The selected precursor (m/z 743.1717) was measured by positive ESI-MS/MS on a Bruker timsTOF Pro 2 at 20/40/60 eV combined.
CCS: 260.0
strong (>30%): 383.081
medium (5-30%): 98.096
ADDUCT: [2M+Na]+
FORMULA: C15H21ClN2O4S
SMILES: C1COc2cc(S(=O)(=O)N(C)CC3CCCN3C)c(Cl)cc2O1
